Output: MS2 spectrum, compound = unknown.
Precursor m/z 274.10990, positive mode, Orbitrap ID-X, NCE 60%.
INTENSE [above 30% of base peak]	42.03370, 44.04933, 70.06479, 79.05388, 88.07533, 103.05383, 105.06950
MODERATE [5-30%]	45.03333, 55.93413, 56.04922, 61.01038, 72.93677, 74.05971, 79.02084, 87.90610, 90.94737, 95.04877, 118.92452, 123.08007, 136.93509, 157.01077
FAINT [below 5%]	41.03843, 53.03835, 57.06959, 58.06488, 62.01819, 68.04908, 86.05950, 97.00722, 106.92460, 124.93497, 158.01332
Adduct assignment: [M+H]+. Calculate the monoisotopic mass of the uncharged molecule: 273.1035. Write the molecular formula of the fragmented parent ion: C12H20NO4S+. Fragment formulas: 105.06950 C8H9+; 103.05383 C8H7+; 88.07533 C4H10NO+; 74.05971 C3H8NO+; 70.06479 C4H8N+; 45.03333 C2H5O+; 44.04933 C2H6N+; 42.03370 C2H4N+. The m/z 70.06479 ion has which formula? C4H8N+. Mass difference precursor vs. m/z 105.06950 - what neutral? C4H11NO4S. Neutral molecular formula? C12H19NO4S. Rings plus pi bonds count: 4. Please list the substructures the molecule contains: alcohol; sulfonamide; benzene ring. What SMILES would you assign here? Cc1ccc(S(=O)(=O)N(CCO)CCO)c(C)c1.
